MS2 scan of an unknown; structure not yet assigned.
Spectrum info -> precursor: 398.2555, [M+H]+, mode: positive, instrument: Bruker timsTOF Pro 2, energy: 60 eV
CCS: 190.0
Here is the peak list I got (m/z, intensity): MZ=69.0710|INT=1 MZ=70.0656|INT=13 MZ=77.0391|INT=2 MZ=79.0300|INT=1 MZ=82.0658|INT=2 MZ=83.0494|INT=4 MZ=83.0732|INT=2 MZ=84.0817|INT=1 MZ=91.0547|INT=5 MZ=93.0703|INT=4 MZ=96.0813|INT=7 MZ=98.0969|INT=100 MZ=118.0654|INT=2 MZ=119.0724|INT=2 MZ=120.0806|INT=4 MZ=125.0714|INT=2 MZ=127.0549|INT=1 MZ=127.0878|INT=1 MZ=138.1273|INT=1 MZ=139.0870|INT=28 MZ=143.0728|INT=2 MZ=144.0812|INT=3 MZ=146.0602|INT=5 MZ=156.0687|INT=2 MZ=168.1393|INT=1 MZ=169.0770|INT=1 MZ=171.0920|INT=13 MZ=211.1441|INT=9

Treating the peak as [M+H]+ leaves a neutral of 398.2555 - 1.0073 = 397.2482 Da.
34 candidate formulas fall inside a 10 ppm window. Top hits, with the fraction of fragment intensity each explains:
C13H33FN9O2P +0.8 ppm, 84%
C22H31N5O2 +1.1 ppm, 88%
C19H32FN5O3 -1.7 ppm, 89%
Result: C22H31N5O2 (+1.1 ppm, RDBE 10). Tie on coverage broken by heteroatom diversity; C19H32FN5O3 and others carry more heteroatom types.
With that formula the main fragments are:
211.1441 C11H19N2O2+, loss of C11H13N3
171.0920 C11H11N2+, loss of C11H21N3O2
146.0602 C9H8NO+, loss of C13H24N4O
139.0870 C7H11N2O+, loss of C15H21N3O
98.0969 C6H12N+, loss of C16H20N4O2
96.0813 C6H10N+, loss of C16H22N4O2
91.0547 C7H7+, loss of C15H25N5O2; benzyl/tropylium
83.0494 C5H7O+, loss of C17H25N5O
70.0656 C4H8N+, loss of C18H24N4O2
Portions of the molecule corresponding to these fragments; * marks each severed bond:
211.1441 *C(=O)NC1CCN(CC2CCOC2)CC1
171.0920 *Cc1ccc(Cn2cccn2)cc1
146.0602 *Cc1ccc(CNC(*)=O)cc1
139.0870 *CN1CCC(NC(*)=O)CC1
Taken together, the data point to O=C(NCc1ccc(Cn2cccn2)cc1)NC1CCN(CC2CCOC2)CC1 (C22H31N5O2).
